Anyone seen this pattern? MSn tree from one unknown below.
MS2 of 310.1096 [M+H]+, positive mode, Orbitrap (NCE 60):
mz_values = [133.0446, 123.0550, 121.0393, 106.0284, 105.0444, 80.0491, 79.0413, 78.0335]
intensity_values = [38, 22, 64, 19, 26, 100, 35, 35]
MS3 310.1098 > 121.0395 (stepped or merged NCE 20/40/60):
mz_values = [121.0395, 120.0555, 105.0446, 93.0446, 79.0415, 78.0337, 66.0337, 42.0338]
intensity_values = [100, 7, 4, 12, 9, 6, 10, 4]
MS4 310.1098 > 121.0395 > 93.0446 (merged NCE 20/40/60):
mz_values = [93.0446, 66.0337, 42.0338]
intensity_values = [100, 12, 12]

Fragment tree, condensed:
C16H13FN5O+ -(C10H8FN3)-> C6H5N2O+ -(CO)-> C5H5N2+
Question: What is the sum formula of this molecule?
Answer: C16H12FN5O
Question: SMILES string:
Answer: O=C(NN=Cc1cn[nH]c1-c1ccc(F)cc1)c1ccncc1
